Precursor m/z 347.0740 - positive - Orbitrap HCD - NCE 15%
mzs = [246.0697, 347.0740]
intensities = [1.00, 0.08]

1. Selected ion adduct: [M+H]+
2. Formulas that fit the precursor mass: C14H14N6OS2 (-0.9 ppm), C21H14O3S (+1.0 ppm), C13H18N2O5S2 (+2.9 ppm), C10H17ClF2N4O3S (-3.1 ppm), C9H9F3N10S (-5.0 ppm); 61 CHNOPSFCl formulas within 5 ppm
3. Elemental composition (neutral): C14H14N6OS2
4. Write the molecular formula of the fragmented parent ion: C14H15N6OS2+
5. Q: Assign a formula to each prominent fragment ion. 246.0697 C12H12N3OS+
6. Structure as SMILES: c1cccc(Cc2nnc(SCC(=O)Nc3nncs3)n2C)c1
7. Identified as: 2-[(5-benzyl-4-methyl-4H-1,2,4-triazol-3-yl)sulfanyl]-N-(1,3,4-thiadiazol-2-yl)acetamide
